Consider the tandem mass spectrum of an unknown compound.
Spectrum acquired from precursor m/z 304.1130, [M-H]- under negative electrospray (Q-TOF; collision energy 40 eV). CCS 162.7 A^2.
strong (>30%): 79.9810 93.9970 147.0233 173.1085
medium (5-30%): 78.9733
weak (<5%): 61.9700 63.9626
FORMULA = C15H19N3O2S
NAME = 3-cyano-N-[2-(7-methyl-1H-indol-3-yl)ethyl]propane-1-sulfonamide
SMILES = Cc1cccc2c(CCNS(=O)(=O)CCCC#N)c[nH]c12
